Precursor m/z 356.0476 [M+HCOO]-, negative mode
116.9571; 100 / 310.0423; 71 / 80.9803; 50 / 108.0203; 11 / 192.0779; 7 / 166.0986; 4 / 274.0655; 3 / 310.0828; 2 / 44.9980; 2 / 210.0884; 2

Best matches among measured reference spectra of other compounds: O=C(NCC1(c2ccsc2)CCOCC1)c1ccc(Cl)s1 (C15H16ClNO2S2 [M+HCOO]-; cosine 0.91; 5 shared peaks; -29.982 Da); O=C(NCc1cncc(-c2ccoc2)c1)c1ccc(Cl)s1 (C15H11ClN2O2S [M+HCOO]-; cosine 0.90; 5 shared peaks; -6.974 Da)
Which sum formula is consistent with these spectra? C13H14ClN3O2S
Looking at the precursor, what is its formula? C14H15ClN3O4S-
What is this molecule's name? 5-chloro-N-{1-[(oxolan-2-yl)methyl]-1H-pyrazol-4-yl}thiophene-2-carboxamide
Proposed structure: O=C(Nc1cnn(CC2CCCO2)c1)c1ccc(Cl)s1
Instrument: Orbitrap ID-X, MSn scans merged into one pseudo-MS2
Energy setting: stepped or merged NCE 15/20/40/60
